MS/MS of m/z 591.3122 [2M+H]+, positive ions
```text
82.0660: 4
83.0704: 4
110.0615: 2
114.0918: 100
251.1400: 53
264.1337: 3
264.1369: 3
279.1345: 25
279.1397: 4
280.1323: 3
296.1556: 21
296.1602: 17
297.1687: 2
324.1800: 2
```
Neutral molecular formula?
C14H21N3O4
Note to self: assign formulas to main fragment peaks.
279.1345 C14H19N2O4+; 251.1400 C13H19N2O3+; 114.0918 C6H12NO+
Please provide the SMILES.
COCC1(C(N)=O)CCCN1C(=O)Cc1c(C)noc1C
Which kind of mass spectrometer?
Bruker timsTOF Pro 2
CE:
stepped 20/40/60 eV
